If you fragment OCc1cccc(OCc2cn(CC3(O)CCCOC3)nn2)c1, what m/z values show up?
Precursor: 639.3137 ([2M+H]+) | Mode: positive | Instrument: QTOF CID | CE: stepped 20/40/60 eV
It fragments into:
(95.050 2%) "C6H7O+"
(107.050 2%) "C7H7O+"
(133.065 8%)
(174.093 3%)
(302.150 50%) "C16H20N3O3+"
(320.160 100%) "C16H22N3O4+"
Ion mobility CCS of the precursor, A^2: 242.6
